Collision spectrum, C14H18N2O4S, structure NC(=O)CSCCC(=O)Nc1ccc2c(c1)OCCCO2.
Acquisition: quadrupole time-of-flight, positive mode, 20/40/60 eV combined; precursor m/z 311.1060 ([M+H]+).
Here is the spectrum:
178.087	100%
166.087	35%
129.001	33%
252.069	25%
118.033	22%
266.085	21%
164.072	19%
146.028	15%
294.080	14%
220.097	11%
311.107	9%
Collision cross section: 173.9
